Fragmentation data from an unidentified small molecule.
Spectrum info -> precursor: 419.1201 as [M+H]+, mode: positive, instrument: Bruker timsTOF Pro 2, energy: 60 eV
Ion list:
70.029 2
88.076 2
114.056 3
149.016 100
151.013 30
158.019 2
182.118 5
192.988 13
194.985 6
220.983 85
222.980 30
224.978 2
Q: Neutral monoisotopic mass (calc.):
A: 418.1118
Q: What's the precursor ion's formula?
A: C21H24ClN2O3S+
Q: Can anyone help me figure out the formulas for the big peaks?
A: 220.983 C11H6ClOS+, 192.988 C10H6ClS+, 182.118 C10H16NO2+
Q: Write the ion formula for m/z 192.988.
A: C10H6ClS+
Q: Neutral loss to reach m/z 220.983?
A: C10H18N2O2
Q: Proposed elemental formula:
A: C21H23ClN2O3S
Q: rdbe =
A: 11
Q: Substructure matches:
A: amide, benzene ring, piperidine, morpholine, thiophene, aryl chloride
Q: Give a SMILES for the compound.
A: O=C(c1ccc(-c2ccc(Cl)cc2)s1)N1CCCC(C(=O)N2CCOCC2)C1
